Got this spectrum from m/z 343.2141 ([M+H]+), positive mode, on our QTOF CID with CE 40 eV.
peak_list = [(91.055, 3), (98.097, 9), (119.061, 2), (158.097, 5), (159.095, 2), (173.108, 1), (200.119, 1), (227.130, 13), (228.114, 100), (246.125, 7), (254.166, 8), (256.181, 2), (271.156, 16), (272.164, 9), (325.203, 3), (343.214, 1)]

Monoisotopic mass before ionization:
342.2056
Neutral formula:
C19H26N4O2
Fragment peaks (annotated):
271.156 C15H19N4O+, 228.114 C13H14N3O+, 227.130 C13H15N4+
Single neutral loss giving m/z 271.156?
C4H8O
Proposed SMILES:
C(=O)(c1nc(C)n(-c2ccccc2C(C)C)n1)N1CCOC(C)(C)C1
